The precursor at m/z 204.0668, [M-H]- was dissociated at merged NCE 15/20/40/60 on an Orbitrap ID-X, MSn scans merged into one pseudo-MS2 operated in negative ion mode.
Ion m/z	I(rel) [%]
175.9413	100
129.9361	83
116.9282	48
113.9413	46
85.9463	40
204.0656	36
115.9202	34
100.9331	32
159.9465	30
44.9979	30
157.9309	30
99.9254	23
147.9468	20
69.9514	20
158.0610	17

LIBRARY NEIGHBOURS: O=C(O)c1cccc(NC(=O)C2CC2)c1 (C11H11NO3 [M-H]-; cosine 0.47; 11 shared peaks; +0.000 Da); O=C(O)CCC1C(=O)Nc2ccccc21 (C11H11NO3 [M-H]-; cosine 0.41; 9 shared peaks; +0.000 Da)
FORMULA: C11H11NO3
FRAGMENTS: 158.0610 C10H8NO-; 44.9979 CHO2-
CLASS: Organoheterocyclic compounds > Indoles and derivatives > Indolyl carboxylic acids and derivatives
NP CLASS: Alkaloids; Tryptophan alkaloids; Simple indole alkaloids
NAME: indole-3-lactic acid
SMILES: [nH]1cc(CC(O)C(=O)O)c2ccccc12
